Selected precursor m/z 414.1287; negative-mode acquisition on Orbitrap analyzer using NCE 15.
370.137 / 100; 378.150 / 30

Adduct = [M+Cl]-
Formula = C14H25N3O9
Smiles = CC1OC(OC2C(O)C(O)C(O)C(O)C2O)C(N)CC1N=C(N)C(=O)O
Name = Kasuminl
Main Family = Streptomycetaceae
